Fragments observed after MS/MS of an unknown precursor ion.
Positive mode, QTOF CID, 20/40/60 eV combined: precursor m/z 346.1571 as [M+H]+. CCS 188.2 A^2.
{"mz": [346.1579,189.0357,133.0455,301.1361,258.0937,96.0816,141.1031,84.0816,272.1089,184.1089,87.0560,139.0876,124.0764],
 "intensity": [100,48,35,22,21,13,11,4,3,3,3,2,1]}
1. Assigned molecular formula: C18H20FN3O3
2. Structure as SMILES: NC(=O)CN1CCC(NC(=O)c2ccc(-c3ccc(F)cc3)o2)CC1
